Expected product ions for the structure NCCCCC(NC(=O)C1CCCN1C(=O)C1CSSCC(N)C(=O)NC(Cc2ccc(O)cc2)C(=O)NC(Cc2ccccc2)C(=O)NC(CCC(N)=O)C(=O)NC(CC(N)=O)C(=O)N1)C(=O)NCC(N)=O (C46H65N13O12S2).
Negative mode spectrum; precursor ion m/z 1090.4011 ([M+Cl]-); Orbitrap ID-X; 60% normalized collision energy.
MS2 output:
**Abundant [30-100%]** 73.0402 99.0194 280.1778
